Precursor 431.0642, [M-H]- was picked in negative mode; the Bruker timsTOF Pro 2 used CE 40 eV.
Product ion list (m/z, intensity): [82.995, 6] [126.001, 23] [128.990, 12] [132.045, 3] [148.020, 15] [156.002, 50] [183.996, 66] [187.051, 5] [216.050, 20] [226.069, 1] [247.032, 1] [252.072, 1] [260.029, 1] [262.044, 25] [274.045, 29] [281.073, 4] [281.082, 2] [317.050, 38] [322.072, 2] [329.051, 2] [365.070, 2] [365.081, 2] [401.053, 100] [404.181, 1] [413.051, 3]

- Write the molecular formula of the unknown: C21H18ClFN2O3S
- Structure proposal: O=C(NC(CO)c1ccc(Cl)c(F)c1)c1ccc(CNC(=O)c2cccs2)cc1
